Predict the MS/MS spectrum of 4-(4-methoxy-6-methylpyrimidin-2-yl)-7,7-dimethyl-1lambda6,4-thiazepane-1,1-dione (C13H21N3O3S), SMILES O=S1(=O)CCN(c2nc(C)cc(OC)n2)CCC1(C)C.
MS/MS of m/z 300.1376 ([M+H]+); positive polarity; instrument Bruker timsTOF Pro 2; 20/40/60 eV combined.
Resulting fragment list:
strong (>30%): 152.083 [C7H10N3O+] 178.098 [C9H12N3O+] 244.075 [C9H14N3O3S+] 300.138 [C13H22N3O3S+]
medium (5-30%): 123.056 [C6H7N2O+] 124.064 [C6H8N2O+] 138.071 164.082 [C8H10N3O+] 232.075 [C8H14N3O3S+]
weak (<5%): 83.034 96.045 139.077 166.098 [C8H12N3O+] 167.106 192.113 [C10H14N3O+] 220.145 [C12H18N3O+]
